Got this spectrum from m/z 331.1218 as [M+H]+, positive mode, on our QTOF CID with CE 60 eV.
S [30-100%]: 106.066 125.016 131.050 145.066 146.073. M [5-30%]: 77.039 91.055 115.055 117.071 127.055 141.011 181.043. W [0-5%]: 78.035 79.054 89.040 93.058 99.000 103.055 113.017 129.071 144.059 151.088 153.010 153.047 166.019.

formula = C18H19ClN2O2
smiles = C1CCOc2cc(Cl)ccc2C1NC(=O)CCc1ccncc1
name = N-(8-chloro-2,3,4,5-tetrahydro-1-benzoxepin-5-yl)-3-(pyridin-4-yl)propanamide
